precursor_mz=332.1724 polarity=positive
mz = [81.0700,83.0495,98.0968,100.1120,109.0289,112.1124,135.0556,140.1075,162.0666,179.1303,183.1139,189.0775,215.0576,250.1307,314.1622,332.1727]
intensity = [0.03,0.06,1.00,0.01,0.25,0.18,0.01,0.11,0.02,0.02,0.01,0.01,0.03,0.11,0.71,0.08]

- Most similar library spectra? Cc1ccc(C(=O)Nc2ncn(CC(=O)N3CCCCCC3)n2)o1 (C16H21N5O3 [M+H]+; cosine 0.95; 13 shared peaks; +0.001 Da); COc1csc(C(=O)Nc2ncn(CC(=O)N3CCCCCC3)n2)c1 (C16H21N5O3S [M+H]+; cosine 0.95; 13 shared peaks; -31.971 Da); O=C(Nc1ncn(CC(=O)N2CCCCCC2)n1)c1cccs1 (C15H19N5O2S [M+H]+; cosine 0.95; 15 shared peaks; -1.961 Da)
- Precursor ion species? [M+H]+
- Write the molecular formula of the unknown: C16H21N5O3
- 2D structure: Cc1ccoc1C(=O)Nc1ncn(CC(=O)N2CCCCCC2)n1
- What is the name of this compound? N-{1-[2-(azepan-1-yl)-2-oxoethyl]-1H-1,2,4-triazol-3-yl}-3-methylfuran-2-carboxamide
- Which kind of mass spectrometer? Bruker timsTOF Pro 2
- CE: 40 eV
- CCS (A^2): 184.4
